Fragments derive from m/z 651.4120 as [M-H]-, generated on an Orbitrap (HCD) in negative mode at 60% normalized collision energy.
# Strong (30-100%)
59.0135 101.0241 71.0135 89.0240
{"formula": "C36H60O10", "smiles": "CC(O)(C(=O)O)C1CCC2(C)C1CCC1(C)C2CCC2C3(C)CCC(O)C(C)(COC4OC(CO)C(O)C(O)C4O)C3CCC21C", "name": "Fumihopaside A"}
